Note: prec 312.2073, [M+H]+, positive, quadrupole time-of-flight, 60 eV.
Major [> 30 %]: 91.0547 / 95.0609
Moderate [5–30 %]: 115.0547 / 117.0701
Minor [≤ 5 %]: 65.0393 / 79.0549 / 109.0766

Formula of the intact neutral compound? C19H25N3O. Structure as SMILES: Cn1cc(CCC(=O)NCC2(Cc3ccccc3)CCC2)cn1.
